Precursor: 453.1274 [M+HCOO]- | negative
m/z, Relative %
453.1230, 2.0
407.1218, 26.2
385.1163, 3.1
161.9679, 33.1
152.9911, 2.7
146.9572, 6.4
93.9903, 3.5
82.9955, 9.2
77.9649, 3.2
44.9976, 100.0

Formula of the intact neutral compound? C18H24N4O3S2. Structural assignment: CN(C)c1ccc(CNC(=O)C2CCN(S(=O)(=O)c3cccs3)CC2)cn1. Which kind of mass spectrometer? Orbitrap ID-X. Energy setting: merged NCE 15/20/60.
